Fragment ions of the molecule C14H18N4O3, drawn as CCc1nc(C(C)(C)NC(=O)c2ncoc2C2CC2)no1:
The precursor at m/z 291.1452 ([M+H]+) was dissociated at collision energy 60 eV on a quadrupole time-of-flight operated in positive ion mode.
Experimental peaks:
```
[69.034,67]
[78.034,15]
[80.050,92]
[81.033,8]
[84.044,5]
[94.029,15]
[108.045,100]
[136.040,28]
```
Ion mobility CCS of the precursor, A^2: 167.6
